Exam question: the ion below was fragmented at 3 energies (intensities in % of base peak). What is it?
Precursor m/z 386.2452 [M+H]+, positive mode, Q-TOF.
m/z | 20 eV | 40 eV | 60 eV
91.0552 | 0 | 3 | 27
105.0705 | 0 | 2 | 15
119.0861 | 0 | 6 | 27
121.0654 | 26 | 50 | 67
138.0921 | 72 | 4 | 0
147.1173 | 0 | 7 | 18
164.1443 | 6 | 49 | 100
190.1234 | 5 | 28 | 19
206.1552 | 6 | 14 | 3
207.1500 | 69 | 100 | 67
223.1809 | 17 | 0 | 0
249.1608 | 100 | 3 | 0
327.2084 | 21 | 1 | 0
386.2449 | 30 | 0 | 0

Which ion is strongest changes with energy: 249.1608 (C14H21N2O2+) at the low end, 164.1443 (C11H18N+) at the high end.
fragments	327.2084 C20H27N2O2+, 249.1608 C14H21N2O2+, 223.1809 C13H23N2O+, 207.1500 C12H19N2O+, 206.1552 C13H20NO+, 190.1234 C12H16NO+, 164.1443 C11H18N+, 147.1173 C11H15+
formula	C22H31N3O3
smiles	O=C(C)NC1(CNC(=O)NCCc2ccc(O)cc2)C2CC3CC(C2)CC1C3
name	N-{2-[({[2-(4-hydroxyphenyl)ethyl]carbamoyl}amino)methyl]adamantan-2-yl}acetamide
